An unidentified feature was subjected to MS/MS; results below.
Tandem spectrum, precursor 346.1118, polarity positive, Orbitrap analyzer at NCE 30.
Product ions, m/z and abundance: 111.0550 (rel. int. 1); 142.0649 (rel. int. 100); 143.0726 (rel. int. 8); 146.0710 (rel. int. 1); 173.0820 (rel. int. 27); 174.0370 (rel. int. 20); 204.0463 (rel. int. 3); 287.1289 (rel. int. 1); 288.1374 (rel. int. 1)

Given [M+H]+, one obtains M = 346.1118 - 1.0073 = 345.1045 Da.
Taking C19H15N5S from the 38 candidates at 5 ppm (-0.8 ppm error, RDBE 15).
Here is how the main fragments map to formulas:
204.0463 C9H8N4S+, loss of C10H8N
174.0370 C10H8NS+, loss of C9H8N4
173.0820 C9H9N4+, loss of C10H7NS
143.0726 C10H9N+, loss of C9H7N4S
142.0649 C10H8N+, loss of C9H8N4S
Fragments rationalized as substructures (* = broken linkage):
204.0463 *Sc1nnc2n(C)c3ccccc3n12
174.0370 *SCc1cnc2ccccc2c1
173.0820 *c1nnc2n(C)c3ccccc3n12
143.0726 *Cc1cnc2ccccc2c1
We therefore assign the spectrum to Cn1c2ccccc2n2c(SCc3cnc4ccccc4c3)nnc12, a compound of formula C19H15N5S.
